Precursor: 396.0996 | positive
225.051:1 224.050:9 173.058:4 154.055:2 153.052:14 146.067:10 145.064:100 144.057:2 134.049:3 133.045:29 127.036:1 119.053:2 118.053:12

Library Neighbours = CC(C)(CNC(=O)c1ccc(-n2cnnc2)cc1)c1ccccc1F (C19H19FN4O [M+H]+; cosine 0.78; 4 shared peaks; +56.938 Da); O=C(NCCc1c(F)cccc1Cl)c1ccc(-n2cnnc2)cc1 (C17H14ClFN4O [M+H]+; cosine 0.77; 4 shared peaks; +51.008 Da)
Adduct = [M+H]+
Formula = C18H16F3N3O2S
Precursor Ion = C18H17F3N3O2S+
Smiles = CC(Nc1ncnc2ccc(S(C)(=O)=O)cc12)c1cccc(C(F)(F)F)c1
Name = 6-methanesulfonyl-N-{1-[3-(trifluoromethyl)phenyl]ethyl}quinazolin-4-amine
Instrument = Bruker timsTOF Pro 2
Collision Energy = 60 eV
Ccs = 194.7
